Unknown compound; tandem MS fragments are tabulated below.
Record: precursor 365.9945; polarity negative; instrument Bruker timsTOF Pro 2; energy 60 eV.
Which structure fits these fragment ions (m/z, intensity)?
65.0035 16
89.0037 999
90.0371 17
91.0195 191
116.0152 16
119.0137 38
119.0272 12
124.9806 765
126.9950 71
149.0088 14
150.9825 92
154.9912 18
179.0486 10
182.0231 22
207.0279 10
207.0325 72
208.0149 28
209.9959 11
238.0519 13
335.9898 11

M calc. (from [M-H]-): 365.9945 + 1.0073 = 367.0018 Da
Searched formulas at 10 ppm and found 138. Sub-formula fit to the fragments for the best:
C10H8F3N5O3S2 -0.8 ppm, 100%
C9H11Cl2N7O3S -0.9 ppm, 100%
C16H11Cl2NO5 +0.9 ppm, 98%
C12H6FN5O6S -1.4 ppm, 100%
C13H7F2N5O2S2 +2.3 ppm, 100%
Both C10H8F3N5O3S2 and C16H11Cl2NO5 rationalize the MS/MS pattern to the same extent, and the correct formula is C16H11Cl2NO5 (+0.9 ppm, RDBE 11).
Product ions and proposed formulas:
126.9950 C6H4ClO-, loss of C10H6ClNO4
124.9806 C6H2ClO-, loss of C10H8ClNO4
119.0137 C7H3O2-, loss of C9H7Cl2NO3
91.0195 C6H3O-, loss of C10H7Cl2NO4
89.0037 C6HO-, loss of C10H9Cl2NO4
Assigned: methyl 2-chloro-5-(7-chloro-1,3-dioxaindane-5-amido)benzoate / C16H11Cl2NO5 / COC(=O)c1cc(NC(=O)c2cc(Cl)c3c(c2)OCO3)ccc1Cl
